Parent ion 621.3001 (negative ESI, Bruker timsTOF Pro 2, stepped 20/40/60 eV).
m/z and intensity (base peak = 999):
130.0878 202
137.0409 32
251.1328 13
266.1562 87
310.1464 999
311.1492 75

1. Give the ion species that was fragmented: [2M-H]-
2. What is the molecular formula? C16H22FNO4
3. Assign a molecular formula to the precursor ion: C32H43F2N2O8-
4. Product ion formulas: 310.1464 C16H21FNO4-, 266.1562 C15H21FNO2-, 130.0878 C6H12NO2-
5. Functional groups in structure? carboxylic acid; amide; methoxy; benzene ring; aryl fluoride
6. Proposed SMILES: C(C)(C)C(C)(NC(=O)CCc1ccc(OC)c(F)c1)C(=O)O
7. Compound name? 2-[3-(3-fluoro-4-methoxyphenyl)propanamido]-2,3-dimethylbutanoic acid
